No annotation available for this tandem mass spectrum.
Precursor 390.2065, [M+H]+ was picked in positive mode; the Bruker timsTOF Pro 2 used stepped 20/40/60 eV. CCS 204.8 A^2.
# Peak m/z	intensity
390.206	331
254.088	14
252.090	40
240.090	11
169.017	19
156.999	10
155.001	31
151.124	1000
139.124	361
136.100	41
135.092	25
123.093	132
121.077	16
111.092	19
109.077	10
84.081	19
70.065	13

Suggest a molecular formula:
C20H28ClN5O
Elucidated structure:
C1CCCN(C(=O)c2cnc(NCc3c(CC)nn(C)c3CC)c(Cl)c2)C1
Which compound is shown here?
3-chloro-N-[(3,5-diethyl-1-methyl-1H-pyrazol-4-yl)methyl]-5-(piperidine-1-carbonyl)pyridin-2-amine
